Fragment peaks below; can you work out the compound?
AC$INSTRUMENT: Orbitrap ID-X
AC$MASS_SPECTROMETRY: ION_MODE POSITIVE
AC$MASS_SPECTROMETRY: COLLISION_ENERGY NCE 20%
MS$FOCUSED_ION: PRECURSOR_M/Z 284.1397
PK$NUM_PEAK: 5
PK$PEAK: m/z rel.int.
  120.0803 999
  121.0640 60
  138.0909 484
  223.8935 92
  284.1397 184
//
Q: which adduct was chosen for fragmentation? [M+H-H2O]+. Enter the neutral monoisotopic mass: 301.1426. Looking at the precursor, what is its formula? C16H18N3O2+. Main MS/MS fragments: 138.0909 C8H12NO+, 121.0640 C8H9O+, 120.0803 C8H10N+. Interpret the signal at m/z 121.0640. C8H9O+. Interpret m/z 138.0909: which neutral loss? C8H6N2O. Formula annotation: C16H19N3O3. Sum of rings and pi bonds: 9. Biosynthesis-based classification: Alkaloids; Anthranilic acid alkaloids; Quinazoline alkaloids. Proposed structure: O=C(CC1NCCCC1O)Cn1cnc2ccccc2c1=O. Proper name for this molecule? Febrifugine. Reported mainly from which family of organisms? Hydrangeaceae.
